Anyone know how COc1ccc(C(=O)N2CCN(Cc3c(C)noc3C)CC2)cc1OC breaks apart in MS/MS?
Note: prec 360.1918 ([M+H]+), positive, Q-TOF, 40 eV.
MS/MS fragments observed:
<peaks>
68.0499 (59)
77.0388 (38)
79.0544 (28)
94.0418 (22)
109.0656 (31)
110.0610 (79)
122.0370 (38)
137.0606 (144)
165.0555 (999)
</peaks>
